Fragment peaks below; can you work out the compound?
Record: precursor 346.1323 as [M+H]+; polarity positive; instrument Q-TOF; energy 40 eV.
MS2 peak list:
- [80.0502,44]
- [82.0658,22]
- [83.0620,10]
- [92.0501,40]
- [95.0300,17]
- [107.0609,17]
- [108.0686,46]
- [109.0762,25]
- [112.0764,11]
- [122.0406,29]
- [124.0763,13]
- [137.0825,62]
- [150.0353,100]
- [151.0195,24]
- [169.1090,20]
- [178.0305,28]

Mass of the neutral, [M+H]+ basis: 346.1323 - 1.0073 = 345.1250 Da
66 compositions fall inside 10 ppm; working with C16H16FN5O3 (+3.8 ppm; RDBE 11).
The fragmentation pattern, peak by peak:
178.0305 C9H5FNO2+, loss of C7H12N4O
150.0353 C8H5FNO+, loss of C8H12N4O2
137.0825 C6H9N4+, loss of C10H8FNO3
122.0406 C7H5FN+, loss of C9H12N4O3
112.0764 C6H10NO+, loss of C10H7FN4O2
107.0609 C6H7N2+, loss of C10H10FN3O3
82.0658 C5H8N+, loss of C11H9FN4O3
Substructures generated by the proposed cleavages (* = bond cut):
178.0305 *C(=O)Cc1noc2ccc(F)cc12
150.0353 *Cc1noc2ccc(F)cc12
137.0825 *C1CN(*)CC1c1c[nH]nn1
Identified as COC1CN(C(=O)Cc2noc3ccc(F)cc23)CC1c1c[nH]nn1 (molecular formula C16H16FN5O3).
